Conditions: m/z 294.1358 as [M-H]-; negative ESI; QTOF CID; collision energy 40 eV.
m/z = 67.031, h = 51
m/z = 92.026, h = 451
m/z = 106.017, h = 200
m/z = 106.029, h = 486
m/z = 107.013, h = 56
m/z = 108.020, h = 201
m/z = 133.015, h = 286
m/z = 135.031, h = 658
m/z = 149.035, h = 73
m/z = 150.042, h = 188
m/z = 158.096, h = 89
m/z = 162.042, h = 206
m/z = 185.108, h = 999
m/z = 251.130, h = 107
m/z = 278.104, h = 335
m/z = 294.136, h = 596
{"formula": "C16H17N5O", "fragments": "278.104 C15H12N5O-; 135.031 C5H3N4O-; 133.015 C5HN4O-", "smiles": "C1Cc2ccc(CC)cc2CN1c1nc(=O)c2cn[nH]c2[nH]1"}
